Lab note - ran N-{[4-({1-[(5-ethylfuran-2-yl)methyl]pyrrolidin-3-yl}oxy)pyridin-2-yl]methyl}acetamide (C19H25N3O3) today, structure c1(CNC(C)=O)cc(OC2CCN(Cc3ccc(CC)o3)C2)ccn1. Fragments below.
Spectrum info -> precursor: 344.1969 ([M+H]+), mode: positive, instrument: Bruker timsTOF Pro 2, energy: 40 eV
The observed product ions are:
+++ 30-100%: m/z 109.065 [C7H9O+]
++ 5-30%: m/z 125.072 [C6H9N2O+], 167.082 [C8H11N2O2+]
+ 0-5%: m/z 70.066 [C4H8N+], 94.042, 108.045 [C6H6NO+], 149.072 [C8H9N2O+], 178.124 [C11H16NO+]
